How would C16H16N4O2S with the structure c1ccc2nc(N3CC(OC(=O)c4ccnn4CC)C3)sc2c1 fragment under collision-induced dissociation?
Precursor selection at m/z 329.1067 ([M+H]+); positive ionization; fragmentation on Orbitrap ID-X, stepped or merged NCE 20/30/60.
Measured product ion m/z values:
# small peaks [≤ 5 %]
130.0650; 109.0520; 137.0709; 113.0345; 179.0276; 163.0321; 177.0484; 165.0660
# mid-size peaks [5–30 %]
162.0372; 149.0293; 205.0430; 109.0104; 95.0237; 123.0550; 136.0214
# big peaks [> 30 %]
189.0481; 329.1068
